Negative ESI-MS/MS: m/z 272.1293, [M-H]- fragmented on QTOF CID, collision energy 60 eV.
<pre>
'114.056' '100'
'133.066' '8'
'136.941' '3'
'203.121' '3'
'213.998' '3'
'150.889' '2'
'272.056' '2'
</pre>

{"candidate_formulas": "C16H19NO3 (+0.3 ppm), C9H19N7OS (-2.2 ppm), C11H22F3NOS (-3.1 ppm), C10H21F2NO5 (-8.1 ppm); 14 CHNOPSFCl formulas within 10 ppm", "formula": "C16H19NO3", "fragments": "133.066 C9H9O-, 114.056 C5H8NO2-", "smiles": "O=C(O)C1CCN(C(=O)C2CCCc3ccccc32)C1"}
